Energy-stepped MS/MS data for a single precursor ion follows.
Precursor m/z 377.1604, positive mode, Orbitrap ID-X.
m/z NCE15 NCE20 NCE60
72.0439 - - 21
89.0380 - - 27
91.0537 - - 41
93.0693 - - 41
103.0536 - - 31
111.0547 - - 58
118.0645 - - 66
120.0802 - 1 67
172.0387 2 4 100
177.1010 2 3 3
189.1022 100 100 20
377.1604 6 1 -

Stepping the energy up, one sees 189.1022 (C11H13N2O+) lose its lead to 172.0387 (C10H6NO2+).
1. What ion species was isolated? [M+H-H2O]+
2. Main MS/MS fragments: 189.1022 C11H13N2O+, 172.0387 C10H6NO2+, 120.0802 C8H10N+, 118.0645 C8H8N+, 111.0547 C5H7N2O+, 93.0693 C7H9+, 91.0537 C7H7+, 89.0380 C7H5+
3. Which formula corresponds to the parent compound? C21H22N4O4
4. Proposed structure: Cn1cc2c(n1)C(O)CC1(CCN(C(=O)c3ccc(-c4cnco4)cc3)CC1)O2
